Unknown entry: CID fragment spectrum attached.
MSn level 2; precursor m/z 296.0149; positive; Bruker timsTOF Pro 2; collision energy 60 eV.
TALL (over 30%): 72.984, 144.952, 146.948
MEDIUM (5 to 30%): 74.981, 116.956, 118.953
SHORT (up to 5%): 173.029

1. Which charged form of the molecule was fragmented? [M+H]+
2. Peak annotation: 144.952 C5H2ClOS+; 116.956 C4H2ClS+
3. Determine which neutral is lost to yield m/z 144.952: C8H9NO2
4. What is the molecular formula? C13H10ClNO3S
5. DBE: 9
6. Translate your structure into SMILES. COC(=O)c1cccc(NC(=O)c2ccc(Cl)s2)c1
7. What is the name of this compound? methyl 3-(5-chlorothiophene-2-amido)benzoate
